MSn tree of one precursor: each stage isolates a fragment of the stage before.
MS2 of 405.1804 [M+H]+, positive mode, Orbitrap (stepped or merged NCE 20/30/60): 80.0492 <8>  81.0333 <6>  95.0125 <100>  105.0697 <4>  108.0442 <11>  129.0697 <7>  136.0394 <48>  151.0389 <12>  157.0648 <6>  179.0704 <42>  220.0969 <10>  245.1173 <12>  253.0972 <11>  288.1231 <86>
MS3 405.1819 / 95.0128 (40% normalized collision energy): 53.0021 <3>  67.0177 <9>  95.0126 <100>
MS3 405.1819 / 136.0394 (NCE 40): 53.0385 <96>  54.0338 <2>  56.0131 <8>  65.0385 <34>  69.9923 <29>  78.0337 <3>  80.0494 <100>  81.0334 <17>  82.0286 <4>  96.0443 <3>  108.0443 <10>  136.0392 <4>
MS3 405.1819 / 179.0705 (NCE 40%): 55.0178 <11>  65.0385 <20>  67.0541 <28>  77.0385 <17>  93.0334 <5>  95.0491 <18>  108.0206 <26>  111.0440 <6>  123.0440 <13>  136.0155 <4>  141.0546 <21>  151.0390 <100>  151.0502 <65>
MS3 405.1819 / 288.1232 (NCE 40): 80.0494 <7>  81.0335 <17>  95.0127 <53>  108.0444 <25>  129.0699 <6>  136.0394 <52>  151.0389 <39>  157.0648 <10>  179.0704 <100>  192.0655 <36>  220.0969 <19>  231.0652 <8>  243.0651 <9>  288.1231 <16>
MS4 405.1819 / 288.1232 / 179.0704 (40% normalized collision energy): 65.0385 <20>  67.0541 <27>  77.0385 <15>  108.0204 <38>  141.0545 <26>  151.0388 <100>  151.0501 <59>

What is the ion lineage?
C24H25N2O4+, minus C19H22N2O2 gives C5H3O2+
C24H25N2O4+, minus C17H19NO2 gives C7H6NO2+
C24H25N2O4+, minus C8H7N gives C16H18NO4+
1. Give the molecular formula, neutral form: C24H24N2O4
2. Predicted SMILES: CCOc1ccc(C(CNC(=O)c2ccco2)c2c[nH]c3ccccc23)cc1OC
